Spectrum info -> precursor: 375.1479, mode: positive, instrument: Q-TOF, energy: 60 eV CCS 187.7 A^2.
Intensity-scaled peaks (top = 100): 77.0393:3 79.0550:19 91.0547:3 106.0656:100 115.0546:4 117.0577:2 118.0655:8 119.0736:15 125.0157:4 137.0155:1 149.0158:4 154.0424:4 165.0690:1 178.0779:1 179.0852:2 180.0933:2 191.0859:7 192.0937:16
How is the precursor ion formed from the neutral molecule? [M+H]+. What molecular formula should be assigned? C20H23ClN2O3. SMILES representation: CCC(=O)NC(C(=O)NCC(OC)c1ccc(Cl)cc1)c1ccccc1. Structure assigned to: N-({[2-(4-chlorophenyl)-2-methoxyethyl]carbamoyl}(phenyl)methyl)propanamide.
